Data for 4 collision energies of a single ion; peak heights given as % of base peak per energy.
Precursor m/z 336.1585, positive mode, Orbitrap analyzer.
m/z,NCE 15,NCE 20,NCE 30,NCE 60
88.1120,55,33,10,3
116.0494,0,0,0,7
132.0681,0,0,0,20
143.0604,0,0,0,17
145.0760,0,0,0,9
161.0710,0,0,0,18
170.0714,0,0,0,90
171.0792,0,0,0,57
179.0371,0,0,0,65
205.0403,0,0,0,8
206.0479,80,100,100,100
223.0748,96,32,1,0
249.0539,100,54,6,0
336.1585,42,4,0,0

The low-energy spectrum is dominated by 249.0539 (C11H10ClN4O+), the high-energy spectrum by 206.0479 (C10H9ClN3+).
{"adduct": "[M+H]+", "fragments": "249.0539 C11H10ClN4O+, 223.0748 C10H12ClN4+, 206.0479 C10H9ClN3+, 171.0792 C10H9N3+, 170.0714 C10H8N3+, 161.0710 C9H9N2O+, 143.0604 C9H7N2+, 132.0681 C8H8N2+", "formula": "C16H22ClN5O", "smiles": "c1(C)ccc(CNC(=O)NCC(C)(C)C)c(-n2cc(Cl)cn2)n1"}
